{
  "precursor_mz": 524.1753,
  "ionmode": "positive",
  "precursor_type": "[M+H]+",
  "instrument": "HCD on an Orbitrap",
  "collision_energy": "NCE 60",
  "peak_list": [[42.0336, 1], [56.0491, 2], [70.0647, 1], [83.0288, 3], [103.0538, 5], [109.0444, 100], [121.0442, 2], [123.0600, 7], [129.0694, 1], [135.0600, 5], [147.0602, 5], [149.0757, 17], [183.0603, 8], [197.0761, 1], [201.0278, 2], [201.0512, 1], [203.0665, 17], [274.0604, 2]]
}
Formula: C28H27ClF5NO
Smiles: OC1(c2ccc(Cl)c(C(F)(F)F)c2)CCN(CCCC(c2ccc(F)cc2)c2ccc(F)cc2)CC1
Name: Penfluridol
